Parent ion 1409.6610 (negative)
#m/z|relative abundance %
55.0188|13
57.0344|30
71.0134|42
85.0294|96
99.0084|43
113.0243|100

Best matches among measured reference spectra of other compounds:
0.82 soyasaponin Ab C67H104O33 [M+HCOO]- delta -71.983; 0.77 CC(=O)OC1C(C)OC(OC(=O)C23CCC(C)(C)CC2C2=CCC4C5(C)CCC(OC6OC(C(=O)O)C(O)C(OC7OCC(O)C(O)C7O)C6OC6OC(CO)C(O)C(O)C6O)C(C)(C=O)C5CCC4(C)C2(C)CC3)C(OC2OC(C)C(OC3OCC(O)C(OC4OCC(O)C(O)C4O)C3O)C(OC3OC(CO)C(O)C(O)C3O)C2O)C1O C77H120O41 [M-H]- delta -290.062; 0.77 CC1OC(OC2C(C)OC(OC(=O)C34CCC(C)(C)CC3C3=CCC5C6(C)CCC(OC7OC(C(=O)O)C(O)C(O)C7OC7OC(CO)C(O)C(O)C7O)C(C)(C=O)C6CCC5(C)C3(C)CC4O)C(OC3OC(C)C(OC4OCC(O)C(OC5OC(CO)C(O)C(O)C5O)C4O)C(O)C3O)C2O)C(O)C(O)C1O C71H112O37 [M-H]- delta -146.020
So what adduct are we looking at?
[M-H]-
Uncharged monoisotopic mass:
1410.6667
So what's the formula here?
C66H106O32
Do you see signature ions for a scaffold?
113.0243 = hexuronic-acid or hexose ring fragment
State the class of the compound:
Lipids and lipid-like molecules > Prenol lipids > Terpene glycosides
SMILES:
CC1OC(OC2C(C)OC(OC3C(OC(=O)C45CCC(C)(C)CC4C4=CCC6C7(C)CCC(OC8OC(C(=O)O)C(O)C(O)C8OC8OC(CO)C(O)C(OC9OC(C)C(O)C(O)C9O)C8O)C(C)(CO)C7CCC6(C)C4(C)CC5)OC(CO)C(O)C3O)C(O)C2O)C(O)C(O)C1O
MS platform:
Orbitrap ID-X, MSn scans merged into one pseudo-MS2
Energy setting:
stepped or merged NCE 20/40/45/60
